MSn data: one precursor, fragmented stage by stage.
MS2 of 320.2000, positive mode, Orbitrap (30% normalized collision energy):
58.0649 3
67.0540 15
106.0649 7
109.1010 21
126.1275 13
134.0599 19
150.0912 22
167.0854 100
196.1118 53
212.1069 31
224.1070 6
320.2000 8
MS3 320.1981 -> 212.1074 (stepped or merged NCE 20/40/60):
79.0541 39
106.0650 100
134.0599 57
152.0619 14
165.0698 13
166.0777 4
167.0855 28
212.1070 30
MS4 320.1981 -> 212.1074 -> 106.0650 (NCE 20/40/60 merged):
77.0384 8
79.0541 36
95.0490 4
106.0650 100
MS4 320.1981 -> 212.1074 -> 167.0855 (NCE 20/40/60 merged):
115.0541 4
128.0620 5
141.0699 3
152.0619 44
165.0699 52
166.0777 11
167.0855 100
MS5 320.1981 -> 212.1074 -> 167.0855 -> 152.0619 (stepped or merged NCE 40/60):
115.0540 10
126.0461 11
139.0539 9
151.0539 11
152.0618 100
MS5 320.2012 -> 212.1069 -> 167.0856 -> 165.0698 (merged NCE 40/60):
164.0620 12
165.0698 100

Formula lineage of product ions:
C22H26NO+ -(C8H12)-> C14H14NO+ -(C7H6O)-> C7H8N+
C22H26NO+ -(C8H12)-> C14H14NO+ -(CH3NO)-> C13H11+ -(CH3)-> C12H8+
C22H26NO+ -(C8H12)-> C14H14NO+ -(CH3NO)-> C13H11+ -(H2)-> C13H9+
Adduct: [M+H]+
Formula: C22H25NO
Smiles: O=C(NCCC1=CCCCC1)C(c1ccccc1)c1ccccc1
Name: N-[2-(1-cyclohexen-1-yl)ethyl]-2,2-diphenylacetamide
